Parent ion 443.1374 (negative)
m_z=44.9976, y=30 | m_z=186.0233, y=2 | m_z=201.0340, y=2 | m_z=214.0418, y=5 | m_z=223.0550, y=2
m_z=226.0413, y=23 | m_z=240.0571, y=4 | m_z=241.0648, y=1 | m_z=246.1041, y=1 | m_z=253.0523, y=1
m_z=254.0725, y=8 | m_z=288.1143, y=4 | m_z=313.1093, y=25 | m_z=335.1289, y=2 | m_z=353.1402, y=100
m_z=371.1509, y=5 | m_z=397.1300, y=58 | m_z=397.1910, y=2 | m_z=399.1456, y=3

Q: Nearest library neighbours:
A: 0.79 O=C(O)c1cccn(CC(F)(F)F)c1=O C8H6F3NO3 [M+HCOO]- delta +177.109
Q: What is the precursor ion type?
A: [M+HCOO]-
Q: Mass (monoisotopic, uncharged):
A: 398.1390
Q: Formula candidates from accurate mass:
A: C12H21ClF2N8O3 (-0.3 ppm), C20H19FN4O4 (+0.4 ppm), C14H26F4O6S (+1.4 ppm), C17H32Cl2N2S2 (+2.0 ppm), C11H26Cl2F2N6O3 (-4.9 ppm); 77 CHNOPSFCl formulas within 5 ppm
Q: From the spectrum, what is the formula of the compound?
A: C20H19FN4O4
Q: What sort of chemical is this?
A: Organoheterocyclic compounds > Quinolines and derivatives > Quinoline carboxylic acids
Q: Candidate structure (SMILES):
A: N#Cc1c(N2CC3NCCOC3C2)c(F)cc2c(=O)c(C(=O)O)cn(C3CC3)c12
Q: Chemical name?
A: Finafloxacin
Q: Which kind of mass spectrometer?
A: Orbitrap ID-X, MSn scans merged into one pseudo-MS2
Q: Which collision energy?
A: merged NCE 15/20/40/60
